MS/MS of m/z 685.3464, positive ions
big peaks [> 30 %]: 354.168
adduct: [2M+Na]+
formula: C19H25NO4
fragments: 354.168 C19H25NNaO4+
instrument: Bruker timsTOF Pro 2
collision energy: stepped 20/40/60 eV
ccs: 245.8
